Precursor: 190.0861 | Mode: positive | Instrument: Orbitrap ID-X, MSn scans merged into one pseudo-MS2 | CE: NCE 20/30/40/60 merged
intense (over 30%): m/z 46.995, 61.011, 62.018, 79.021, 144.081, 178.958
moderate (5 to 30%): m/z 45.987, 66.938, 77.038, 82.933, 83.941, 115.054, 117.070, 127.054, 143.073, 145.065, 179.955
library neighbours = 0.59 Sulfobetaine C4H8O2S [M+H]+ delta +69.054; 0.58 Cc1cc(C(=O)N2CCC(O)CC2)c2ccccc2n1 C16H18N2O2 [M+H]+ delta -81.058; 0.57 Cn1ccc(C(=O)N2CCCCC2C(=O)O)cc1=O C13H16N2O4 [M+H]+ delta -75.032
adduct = [M+H]+
formula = C11H11NO2
fragments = 144.081 C10H10N+; 143.073 C10H9N+; 115.054 C9H7+
neutral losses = CH2O2 (formic acid (or H2O + CO)) to 144.081; C2H5NO2 (glycine) to 115.054
diagnostic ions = 77.038 = phenyl
smiles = C#Cc1ccc(CC(N)C(=O)O)cc1
